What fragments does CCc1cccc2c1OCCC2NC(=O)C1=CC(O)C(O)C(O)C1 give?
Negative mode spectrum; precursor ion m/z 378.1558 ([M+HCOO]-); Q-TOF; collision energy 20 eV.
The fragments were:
strong (>30%): 296.128 314.139 332.150
medium (5-30%): 111.045 258.113 286.145 288.123 378.155
Ion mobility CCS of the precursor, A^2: 190.7
